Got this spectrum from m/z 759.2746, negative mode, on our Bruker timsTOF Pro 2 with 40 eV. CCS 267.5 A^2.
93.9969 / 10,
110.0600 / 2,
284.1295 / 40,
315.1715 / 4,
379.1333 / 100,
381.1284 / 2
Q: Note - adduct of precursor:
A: [2M-H]-
Q: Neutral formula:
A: C18H24N2O5S
Q: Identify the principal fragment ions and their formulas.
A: 379.1333 C18H23N2O5S-; 284.1295 C17H18NO3-; 93.9969 CH4NO2S-
Q: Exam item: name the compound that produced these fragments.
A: 2-methyl-N-[(2-methyl-4-propoxyphenyl)methyl]-5-(methylsulfamoyl)furan-3-carboxamide
Q: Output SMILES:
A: CCCOc1ccc(CNC(=O)c2cc(S(=O)(=O)NC)oc2C)c(C)c1
